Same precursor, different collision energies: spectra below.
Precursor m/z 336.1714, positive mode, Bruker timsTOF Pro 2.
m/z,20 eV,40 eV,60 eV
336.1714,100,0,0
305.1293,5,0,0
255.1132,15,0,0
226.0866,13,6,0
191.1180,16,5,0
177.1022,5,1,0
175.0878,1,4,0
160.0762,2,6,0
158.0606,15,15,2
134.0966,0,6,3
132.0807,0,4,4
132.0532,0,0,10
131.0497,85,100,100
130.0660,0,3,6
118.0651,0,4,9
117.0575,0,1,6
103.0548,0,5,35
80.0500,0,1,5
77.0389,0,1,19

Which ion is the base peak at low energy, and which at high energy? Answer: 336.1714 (C20H22N3O2+) and 131.0497 (C9H7O+), respectively.
- Adduct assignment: [M+H]+
- Product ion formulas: 255.1132 C15H15N2O2+; 226.0866 C14H12NO2+; 191.1180 C11H15N2O+; 158.0606 C10H8NO+; 131.0497 C9H7O+; 103.0548 C8H7+; 77.0389 C6H5+
- Elemental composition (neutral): C20H21N3O2
- Report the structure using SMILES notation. CN1C(=O)CC(CNCc2coc3ccccc23)C1c1cccnc1
